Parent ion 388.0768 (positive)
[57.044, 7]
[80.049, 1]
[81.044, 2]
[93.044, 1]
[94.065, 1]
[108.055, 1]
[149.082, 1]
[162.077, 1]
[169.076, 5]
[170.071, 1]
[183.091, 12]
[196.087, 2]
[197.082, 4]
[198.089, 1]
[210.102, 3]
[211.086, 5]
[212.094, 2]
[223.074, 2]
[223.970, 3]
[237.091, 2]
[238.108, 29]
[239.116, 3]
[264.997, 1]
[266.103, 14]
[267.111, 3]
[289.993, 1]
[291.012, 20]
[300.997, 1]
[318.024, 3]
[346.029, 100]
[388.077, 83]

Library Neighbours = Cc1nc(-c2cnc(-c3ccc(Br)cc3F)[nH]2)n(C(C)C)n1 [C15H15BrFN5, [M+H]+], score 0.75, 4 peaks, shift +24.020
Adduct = [M+H]+
Formula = C17H18BrN5O
Smiles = Cc1nc(-c2cn3c(n2)-c2ccc(Br)cc2OCC3)n(C(C)C)n1
Instrument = Orbitrap ID-X
Collision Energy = NCE 20/45/60 merged
